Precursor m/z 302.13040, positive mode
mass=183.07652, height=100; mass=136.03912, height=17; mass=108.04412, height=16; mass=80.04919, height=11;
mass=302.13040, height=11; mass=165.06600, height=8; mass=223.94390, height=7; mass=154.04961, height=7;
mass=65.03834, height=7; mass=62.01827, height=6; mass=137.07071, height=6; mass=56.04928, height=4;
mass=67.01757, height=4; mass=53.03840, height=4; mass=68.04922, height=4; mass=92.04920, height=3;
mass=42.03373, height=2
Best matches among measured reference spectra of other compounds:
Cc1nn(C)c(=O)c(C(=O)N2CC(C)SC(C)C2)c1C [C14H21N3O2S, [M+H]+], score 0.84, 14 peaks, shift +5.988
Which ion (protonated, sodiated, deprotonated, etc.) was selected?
[M+H]+
Elemental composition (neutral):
C16H16FN3O2
Substructure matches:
amide; benzene ring; aryl fluoride
Structure, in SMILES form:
Cc1nn(C)c(=O)c(C(=O)N2CCc3cccc(F)c32)c1C
MS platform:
Orbitrap ID-X
Which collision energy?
merged NCE 20/30/60
